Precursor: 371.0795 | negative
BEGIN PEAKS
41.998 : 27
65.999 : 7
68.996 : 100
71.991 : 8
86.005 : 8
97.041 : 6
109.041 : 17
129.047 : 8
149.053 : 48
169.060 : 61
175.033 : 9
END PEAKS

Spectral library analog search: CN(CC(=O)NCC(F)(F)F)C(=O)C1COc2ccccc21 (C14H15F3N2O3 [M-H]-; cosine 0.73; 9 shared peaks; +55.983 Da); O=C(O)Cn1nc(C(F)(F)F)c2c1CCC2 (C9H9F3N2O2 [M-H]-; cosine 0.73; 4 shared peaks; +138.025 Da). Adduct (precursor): [M-H]-. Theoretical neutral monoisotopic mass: 372.0868. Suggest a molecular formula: C15H15F3N4O2S. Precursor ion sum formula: C15H14F3N4O2S-. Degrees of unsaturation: 9. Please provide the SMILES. N(C(=O)Nc1csnc1-c1ccccc1)C(C)C(=O)NCC(F)(F)F. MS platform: Orbitrap ID-X. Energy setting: NCE 60%.
